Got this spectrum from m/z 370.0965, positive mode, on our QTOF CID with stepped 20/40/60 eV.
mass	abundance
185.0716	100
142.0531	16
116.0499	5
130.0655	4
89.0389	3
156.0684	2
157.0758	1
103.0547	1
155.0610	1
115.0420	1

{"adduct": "[M+H]+", "neutral_mass": "369.0880", "formula": "C19H16ClN3O3", "smiles": "c1(NC(=O)c2cc(C)n(-c3ccccc3)n2)ccc(C(=O)OC)c(Cl)c1"}
